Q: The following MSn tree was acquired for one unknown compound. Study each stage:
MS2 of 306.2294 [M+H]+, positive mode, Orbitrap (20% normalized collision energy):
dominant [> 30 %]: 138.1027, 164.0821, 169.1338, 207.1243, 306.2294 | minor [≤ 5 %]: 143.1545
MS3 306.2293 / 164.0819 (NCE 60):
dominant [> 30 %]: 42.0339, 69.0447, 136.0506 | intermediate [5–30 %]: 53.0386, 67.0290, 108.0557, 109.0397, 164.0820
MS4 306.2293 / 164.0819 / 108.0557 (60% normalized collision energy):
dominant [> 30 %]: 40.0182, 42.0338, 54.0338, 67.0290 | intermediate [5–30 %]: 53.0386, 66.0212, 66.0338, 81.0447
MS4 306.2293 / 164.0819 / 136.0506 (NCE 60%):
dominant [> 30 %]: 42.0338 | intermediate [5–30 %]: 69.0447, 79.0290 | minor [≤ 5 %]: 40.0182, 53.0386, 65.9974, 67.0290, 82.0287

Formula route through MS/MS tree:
C16H28N5O+, minus C8H18N2 gives C8H10N3O+, minus C3H4O gives C5H6N3+
C16H28N5O+, minus C8H18N2 gives C8H10N3O+, minus C2H4 gives C6H6N3O+
Formula	C16H27N5O
Smiles	Cc1nn2c(c1C(=O)NCCN1CCCC(C)C1)NCCC2
